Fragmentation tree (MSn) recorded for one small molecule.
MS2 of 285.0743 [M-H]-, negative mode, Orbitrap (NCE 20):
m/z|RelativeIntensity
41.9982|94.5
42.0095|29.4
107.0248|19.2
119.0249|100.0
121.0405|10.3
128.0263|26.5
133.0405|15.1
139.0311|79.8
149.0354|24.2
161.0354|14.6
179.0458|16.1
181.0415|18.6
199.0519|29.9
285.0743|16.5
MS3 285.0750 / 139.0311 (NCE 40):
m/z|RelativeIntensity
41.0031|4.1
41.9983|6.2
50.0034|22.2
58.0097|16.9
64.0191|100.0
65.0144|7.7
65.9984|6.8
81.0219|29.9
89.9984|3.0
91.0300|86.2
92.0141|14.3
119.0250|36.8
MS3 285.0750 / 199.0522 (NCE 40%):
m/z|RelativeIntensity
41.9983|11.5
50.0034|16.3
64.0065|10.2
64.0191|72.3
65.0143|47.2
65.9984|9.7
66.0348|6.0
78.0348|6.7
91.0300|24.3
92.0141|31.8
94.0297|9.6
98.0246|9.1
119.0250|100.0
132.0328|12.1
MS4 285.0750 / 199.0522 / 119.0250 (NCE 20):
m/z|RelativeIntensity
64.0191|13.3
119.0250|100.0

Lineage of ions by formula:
C9H10FN6O4-, minus C3H6N4O3 gives C6H4FN2O-
C9H10FN6O4-, minus CH2N4O gives C8H8FN2O3-
Molecular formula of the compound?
C9H11FN6O4
Inferred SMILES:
[N-]=[N+]=NC1C(CO)OC(n2cc(F)c(N)nc2=O)C1O
Assigned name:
3'-Azido-3'-deoxy-5-fluorocytidine
